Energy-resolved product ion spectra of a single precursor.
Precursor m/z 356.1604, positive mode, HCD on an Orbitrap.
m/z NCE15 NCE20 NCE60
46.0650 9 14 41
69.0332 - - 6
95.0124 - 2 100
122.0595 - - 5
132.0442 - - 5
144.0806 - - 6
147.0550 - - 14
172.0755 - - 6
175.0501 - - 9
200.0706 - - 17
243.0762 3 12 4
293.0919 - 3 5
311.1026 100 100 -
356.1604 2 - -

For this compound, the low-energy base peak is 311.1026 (C17H15N2O4+) and the high-energy base peak is 95.0124 (C5H3O2+).
ADDUCT: [M+NH4]+
FORMULA: C19H18N2O4
SMILES: CN1C(=O)c2ccccc2Oc2ccc(C(=O)N3CCOCC3)cc21
